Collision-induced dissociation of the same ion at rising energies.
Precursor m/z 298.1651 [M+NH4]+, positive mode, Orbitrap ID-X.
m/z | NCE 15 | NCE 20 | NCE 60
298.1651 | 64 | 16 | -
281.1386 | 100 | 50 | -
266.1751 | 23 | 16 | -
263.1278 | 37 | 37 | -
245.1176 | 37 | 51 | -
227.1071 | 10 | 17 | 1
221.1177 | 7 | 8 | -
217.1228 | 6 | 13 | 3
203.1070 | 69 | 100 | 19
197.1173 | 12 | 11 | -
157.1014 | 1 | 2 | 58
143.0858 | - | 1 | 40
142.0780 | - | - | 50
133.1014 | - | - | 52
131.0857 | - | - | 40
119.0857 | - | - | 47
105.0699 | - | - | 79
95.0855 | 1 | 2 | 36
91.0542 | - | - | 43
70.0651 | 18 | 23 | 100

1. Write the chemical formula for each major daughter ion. 281.1386 C15H21O5+, 263.1278 C15H19O4+, 245.1176 C15H17O3+, 227.1071 C15H15O2+, 217.1228 C14H17O2+, 203.1070 C13H15O2+, 197.1173 C11H17O3+, 157.1014 C12H13+
2. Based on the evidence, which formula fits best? C15H20O5
3. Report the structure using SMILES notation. C=C1C(=O)OC2C1CCC(C)C1(CCC(=O)O1)C2(C)O
4. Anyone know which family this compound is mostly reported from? Asteraceae
